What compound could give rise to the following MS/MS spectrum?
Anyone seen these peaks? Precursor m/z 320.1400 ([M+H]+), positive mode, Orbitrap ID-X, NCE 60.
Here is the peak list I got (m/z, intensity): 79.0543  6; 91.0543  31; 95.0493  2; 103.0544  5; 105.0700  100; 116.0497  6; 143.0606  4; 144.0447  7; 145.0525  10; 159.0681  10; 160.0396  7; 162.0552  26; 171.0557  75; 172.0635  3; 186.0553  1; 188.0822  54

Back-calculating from [M+H]+, 320.1400 - 1.0073 yields a neutral mass of 319.1327 Da.
Note: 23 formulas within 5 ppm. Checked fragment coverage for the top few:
C16H18FN3O3 -1.6 ppm, 100%
C19H17N3O2 +2.0 ppm, 100%
C9H15F2N9O2 +3.3 ppm, 95%
C9H18FN9OS -3.7 ppm, 87%
C14H18ClN7 +4.7 ppm, 82%
Parsimony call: C19H17N3O2 (+2.0 ppm, RDBE 13) beats C16H18FN3O3, which covers the fragments equally but needs more heteroatom kinds.
Consistent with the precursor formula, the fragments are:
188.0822 C10H10N3O+, loss of C9H8O
171.0557 C10H7N2O+, loss of C9H11NO
159.0681 C10H9NO+, loss of C9H9N2O
105.0700 C8H9+, loss of C11H9N3O2
91.0543 C7H7+, loss of C12H11N3O2; benzyl/tropylium
Give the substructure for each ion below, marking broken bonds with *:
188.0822 *NN=Cc1ccc2cccc(O)c2n1
171.0557 *N=Cc1ccc2cccc(O)c2n1
105.0700 *CCc1ccccc1
91.0543 *Cc1ccccc1
The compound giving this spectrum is N'-((8-Hydroxy-2-quinolinyl)methylene)-3-phenylpropanohydrazide, C19H17N3O2, SMILES O=C(CCc1ccccc1)NN=Cc1ccc2cccc(O)c2n1.
